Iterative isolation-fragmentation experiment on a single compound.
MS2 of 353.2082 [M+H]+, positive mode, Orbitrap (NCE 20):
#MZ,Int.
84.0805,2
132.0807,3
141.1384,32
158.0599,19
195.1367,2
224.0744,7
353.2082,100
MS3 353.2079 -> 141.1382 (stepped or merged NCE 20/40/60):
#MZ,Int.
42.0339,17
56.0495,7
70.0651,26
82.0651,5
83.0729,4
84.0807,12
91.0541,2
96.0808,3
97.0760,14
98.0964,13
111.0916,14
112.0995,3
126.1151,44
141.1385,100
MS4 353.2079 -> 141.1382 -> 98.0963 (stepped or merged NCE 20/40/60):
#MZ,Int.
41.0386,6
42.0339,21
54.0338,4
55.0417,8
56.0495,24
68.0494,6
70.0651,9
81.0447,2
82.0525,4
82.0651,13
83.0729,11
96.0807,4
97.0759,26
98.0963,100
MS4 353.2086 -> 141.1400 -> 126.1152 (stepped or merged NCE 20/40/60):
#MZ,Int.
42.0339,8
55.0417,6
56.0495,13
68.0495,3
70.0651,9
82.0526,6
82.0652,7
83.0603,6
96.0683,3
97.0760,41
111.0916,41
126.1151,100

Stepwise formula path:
C19H25N6O+ -(C11H8N4O)-> C8H17N2+ -(C2H5N)-> C6H12N+
- Candidate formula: C19H24N6O
- 2D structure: CCN1CCN(Cc2nc3c(cnn3-c3ccccc3)c(=O)[nH]2)CC1C
